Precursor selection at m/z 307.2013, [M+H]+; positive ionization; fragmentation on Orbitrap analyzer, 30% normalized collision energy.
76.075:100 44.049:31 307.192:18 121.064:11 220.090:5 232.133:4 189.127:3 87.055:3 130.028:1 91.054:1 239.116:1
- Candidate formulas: C17H26N2O3 (-1.0 ppm), C12H27ClN6O (+1.8 ppm), C10H23FN8O2 (+4.0 ppm), C17H29ClF2 (+4.7 ppm); 8 CHNOPSFCl formulas within 5 ppm
- Formula: C17H26N2O3
- Give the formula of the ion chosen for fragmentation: C17H27N2O3+
- Main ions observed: 232.133 C14H18NO2+; 189.127 C13H17O+; 121.064 C8H9O+; 76.075 C3H10NO+; 44.049 C2H6N+
- Which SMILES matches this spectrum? COCCNC(=O)NCC1(c2ccc(OC)cc2)CCCC1
